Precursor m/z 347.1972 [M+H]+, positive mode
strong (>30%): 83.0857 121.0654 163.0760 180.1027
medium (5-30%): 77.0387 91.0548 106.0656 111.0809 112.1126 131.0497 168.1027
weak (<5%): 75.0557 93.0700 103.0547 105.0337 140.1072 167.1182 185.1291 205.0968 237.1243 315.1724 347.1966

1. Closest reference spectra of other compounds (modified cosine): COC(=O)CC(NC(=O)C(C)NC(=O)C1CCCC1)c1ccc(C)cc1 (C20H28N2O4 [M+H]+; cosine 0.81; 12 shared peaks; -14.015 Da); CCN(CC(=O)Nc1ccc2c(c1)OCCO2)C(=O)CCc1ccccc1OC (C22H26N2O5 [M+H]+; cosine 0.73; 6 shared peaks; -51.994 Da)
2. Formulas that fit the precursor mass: C12H26N8O2S (-0.1 ppm), C16H27FN2O5 (-1.4 ppm), C19H26N2O4 (+1.9 ppm), C19H27ClN4 (-7.2 ppm); 38 CHNOPSFCl formulas within 10 ppm
3. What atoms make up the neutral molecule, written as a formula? C19H26N2O4
4. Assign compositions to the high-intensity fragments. 180.1027 C10H14NO2+, 168.1027 C9H14NO2+, 163.0760 C10H11O2+, 131.0497 C9H7O+, 121.0654 C8H9O+, 111.0809 C7H11O+, 106.0656 C7H8N+, 83.0857 C6H11+
5. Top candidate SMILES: COC(=O)CC(NC(=O)CNC(=O)C1CCCCC1)c1ccccc1
6. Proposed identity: methyl 3-[2-(cyclohexylformamido)acetamido]-3-phenylpropanoate
7. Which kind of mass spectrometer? Bruker timsTOF Pro 2
8. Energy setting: 20/40/60 eV combined
9. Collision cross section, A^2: 190.0
